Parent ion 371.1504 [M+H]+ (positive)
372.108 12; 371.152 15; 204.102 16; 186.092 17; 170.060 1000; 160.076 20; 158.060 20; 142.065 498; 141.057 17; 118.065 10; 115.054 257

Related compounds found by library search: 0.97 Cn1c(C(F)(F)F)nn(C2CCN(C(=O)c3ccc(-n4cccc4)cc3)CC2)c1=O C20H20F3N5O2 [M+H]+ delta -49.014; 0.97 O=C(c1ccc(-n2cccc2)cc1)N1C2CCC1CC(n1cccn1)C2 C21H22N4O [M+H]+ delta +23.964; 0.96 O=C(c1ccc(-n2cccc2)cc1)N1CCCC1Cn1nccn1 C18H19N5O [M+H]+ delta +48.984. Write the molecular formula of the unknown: C22H18N4O2. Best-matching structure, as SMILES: Cn1nc(-c2ccccc2NC(=O)c2ccc(-n3cccc3)cc2)ccc1=O. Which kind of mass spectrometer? Orbitrap ID-X. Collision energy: merged NCE 15/20/60.
